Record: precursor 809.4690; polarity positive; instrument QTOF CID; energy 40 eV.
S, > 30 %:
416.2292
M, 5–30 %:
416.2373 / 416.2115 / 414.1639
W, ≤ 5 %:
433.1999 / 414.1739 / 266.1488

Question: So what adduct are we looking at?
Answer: [2M+Na]+
Question: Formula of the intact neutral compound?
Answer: C24H31N3O2
Question: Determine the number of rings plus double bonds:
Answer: 11
